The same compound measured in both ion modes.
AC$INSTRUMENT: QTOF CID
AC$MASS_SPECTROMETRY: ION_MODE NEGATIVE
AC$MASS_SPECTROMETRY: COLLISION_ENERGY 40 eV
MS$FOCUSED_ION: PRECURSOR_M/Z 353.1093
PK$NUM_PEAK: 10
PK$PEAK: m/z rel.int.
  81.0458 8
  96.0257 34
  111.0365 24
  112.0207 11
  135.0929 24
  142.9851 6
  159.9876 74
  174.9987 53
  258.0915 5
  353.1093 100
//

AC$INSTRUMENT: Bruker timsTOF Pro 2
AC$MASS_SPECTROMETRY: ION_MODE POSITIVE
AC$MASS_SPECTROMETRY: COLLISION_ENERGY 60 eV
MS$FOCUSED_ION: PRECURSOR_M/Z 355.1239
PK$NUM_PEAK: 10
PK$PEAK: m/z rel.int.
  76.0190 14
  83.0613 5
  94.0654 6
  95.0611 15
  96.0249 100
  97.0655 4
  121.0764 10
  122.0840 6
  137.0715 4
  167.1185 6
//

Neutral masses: 354.1166 from 353.1093 as [M-H]-; 354.1166 from 355.1239 as [M+H]+.
{"formula": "C15H19FN4O3S", "fragments": "from the [M+H]+ precursor, 122.0840 C7H10N2+, 121.0764 C7H9N2+, 96.0249 C5H3FN+, 94.0654 C6H8N+, 83.0613 C4H7N2+", "smiles": "c1cnn(C)c1C1OCCCC1CNS(=O)(=O)c1cncc(F)c1"}
